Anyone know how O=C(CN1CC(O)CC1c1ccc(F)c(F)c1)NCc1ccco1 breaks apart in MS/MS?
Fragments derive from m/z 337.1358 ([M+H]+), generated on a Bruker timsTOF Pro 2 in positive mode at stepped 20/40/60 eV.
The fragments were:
81.0342, int 1000; 127.0359, int 391 <C7H5F2+>; 165.0514, int 114 <C10H7F2+>; 167.0673, int 87 <C10H9F2+>; 194.0783, int 166 <C11H10F2N+>; 212.0888, int 645 <C11H12F2NO+>; 319.1262, int 91 <C17H17F2N2O2+>; 337.1369, int 513 <C17H19F2N2O3+>
CCS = 177.4
